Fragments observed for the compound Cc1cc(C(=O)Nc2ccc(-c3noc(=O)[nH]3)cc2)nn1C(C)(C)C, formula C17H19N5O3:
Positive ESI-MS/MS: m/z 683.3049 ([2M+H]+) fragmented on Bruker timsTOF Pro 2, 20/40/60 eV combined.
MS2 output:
HIGH (>30%): 342.1543 [C17H20N5O3+]
MID (5-30%): 109.0390 [C5H5N2O+],159.0801,286.0923 [C13H12N5O3+]
CCS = 231.2
